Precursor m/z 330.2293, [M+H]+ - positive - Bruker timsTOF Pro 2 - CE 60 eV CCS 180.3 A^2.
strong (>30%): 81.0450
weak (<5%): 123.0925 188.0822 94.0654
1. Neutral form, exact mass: 329.2216
2. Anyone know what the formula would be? C18H27N5O
3. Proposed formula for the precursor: C18H28N5O+
4. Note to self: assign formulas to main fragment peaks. 123.0925 C7H11N2+; 81.0450 C4H5N2+
5. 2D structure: CC(C)n1cc(CN2CCCN(C(=O)c3cccn3C)CC2)cn1
